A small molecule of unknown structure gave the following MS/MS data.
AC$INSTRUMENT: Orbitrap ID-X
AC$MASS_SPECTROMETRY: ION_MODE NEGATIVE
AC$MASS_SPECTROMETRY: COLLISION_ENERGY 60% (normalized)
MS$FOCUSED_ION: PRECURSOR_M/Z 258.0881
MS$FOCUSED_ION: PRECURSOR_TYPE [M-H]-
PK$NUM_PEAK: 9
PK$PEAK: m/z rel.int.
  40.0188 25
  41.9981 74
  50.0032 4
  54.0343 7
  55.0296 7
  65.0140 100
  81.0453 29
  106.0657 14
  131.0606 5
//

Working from [M-H]-: M = 258.0881 + 1.0073 = 259.0954 Da.
Mass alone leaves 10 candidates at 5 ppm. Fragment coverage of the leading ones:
C11H15F2N3S -0.4 ppm, 70%
C13H13N3O3 -1.2 ppm, 98%
C8H14ClN7O +2.1 ppm, 98%
C7H14N7O2P +2.8 ppm, 98%
C8H13F4N3O2 +3.8 ppm, 54%
Tie-break: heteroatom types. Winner C13H13N3O3 (-1.2 ppm, RDBE 9); runner-up C8H14ClN7O needs more element kinds.
Going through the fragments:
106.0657 C7H8N-, loss of C6H4N2O3
81.0453 C4H5N2-, loss of C9H7NO3
65.0140 C3HN2-, loss of C10H11NO3
41.9981 CNO-, loss of C12H12N2O2; cyanate
Final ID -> Cc1ccc(NC(=O)c2cc(C(=O)O)nn2C)cc1 | C13H13N3O3
